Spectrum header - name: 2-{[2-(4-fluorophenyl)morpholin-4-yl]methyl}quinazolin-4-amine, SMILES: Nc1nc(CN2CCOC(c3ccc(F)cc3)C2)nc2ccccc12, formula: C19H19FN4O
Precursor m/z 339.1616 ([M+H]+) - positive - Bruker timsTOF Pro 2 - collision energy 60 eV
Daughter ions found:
mz_array = [109.045,119.061,129.045,133.045,146.072,148.056,150.072,159.080]
intensity_array = [0.30,0.65,1.00,0.30,0.33,0.39,0.46,0.60]
assignment = ["C7H6F+","","C8H5N2+","C9H6F+","","C9H7FN+","C9H9FN+","C11H11O+"]
